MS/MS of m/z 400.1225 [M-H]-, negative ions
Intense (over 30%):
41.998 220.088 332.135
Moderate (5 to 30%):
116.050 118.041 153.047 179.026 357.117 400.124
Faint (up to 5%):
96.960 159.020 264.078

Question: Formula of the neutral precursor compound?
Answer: C22H16FN5O2
Question: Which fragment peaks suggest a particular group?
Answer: 41.998 = cyanate
Question: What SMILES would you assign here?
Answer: NC(=O)c1cc(NC(=O)c2cn(-c3ccccc3)nc2-c2ccncc2)ccc1F
Question: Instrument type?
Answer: Orbitrap ID-X
Question: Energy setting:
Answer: NCE 30%
